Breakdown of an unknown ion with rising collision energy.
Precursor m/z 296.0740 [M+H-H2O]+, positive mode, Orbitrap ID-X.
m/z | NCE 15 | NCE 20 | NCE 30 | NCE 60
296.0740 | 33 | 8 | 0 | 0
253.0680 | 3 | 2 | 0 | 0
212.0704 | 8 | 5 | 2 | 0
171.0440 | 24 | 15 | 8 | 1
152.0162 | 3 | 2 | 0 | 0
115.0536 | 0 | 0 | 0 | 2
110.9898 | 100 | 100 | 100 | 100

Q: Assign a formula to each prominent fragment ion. 171.0440 C11H7O2+, 110.9898 C5H3OS+
Molecular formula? C17H15NO3S
Candidate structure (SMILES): O=C(NCC(O)c1ccc(-c2ccco2)cc1)c1cccs1
